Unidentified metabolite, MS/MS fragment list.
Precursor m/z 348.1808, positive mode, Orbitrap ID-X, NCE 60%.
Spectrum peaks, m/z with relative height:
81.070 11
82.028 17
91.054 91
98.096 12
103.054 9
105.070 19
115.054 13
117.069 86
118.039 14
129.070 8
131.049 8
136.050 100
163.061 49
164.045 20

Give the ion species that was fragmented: [M+H]+. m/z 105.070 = C8H9+. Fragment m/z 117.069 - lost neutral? C11H13N5O. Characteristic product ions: 91.054 = benzyl/tropylium. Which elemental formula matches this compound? C20H21N5O. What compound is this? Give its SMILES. CC1CCC(c2ccccc2)N(C(=O)c2cccc(-n3cncn3)n2)C1.
